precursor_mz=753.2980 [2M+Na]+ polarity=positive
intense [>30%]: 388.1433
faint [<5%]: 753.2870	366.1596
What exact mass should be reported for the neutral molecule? 365.1540
Chemical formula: C21H20FN3O2
MS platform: Bruker timsTOF Pro 2
CE: 20/40/60 eV combined
Collision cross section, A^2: 261.8
